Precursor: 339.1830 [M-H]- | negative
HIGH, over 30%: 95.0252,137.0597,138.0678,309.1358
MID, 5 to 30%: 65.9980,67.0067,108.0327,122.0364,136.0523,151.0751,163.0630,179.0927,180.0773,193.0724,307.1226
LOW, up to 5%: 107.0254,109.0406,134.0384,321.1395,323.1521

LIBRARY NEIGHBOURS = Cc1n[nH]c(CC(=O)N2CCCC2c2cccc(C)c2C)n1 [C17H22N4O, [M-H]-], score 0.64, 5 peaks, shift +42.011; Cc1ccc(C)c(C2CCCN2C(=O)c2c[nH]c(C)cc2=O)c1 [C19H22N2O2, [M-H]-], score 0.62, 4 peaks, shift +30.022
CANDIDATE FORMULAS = C19H24N4O2 (+1.0 ppm), C17H29N2O3P (-3.8 ppm), C14H24F4N4O (+4.9 ppm); 38 CHNOPSFCl formulas within 10 ppm
FORMULA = C19H24N4O2
SMILES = c1(C(=O)N2CCC(c3ccc(CC)cc3)C2)cc(O)nc(N(C)C)n1
NAME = 2-(dimethylamino)-6-[3-(4-ethylphenyl)pyrrolidine-1-carbonyl]pyrimidin-4-ol
INSTRUMENT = Bruker timsTOF Pro 2
COLLISION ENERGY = 60 eV
CCS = 195.9
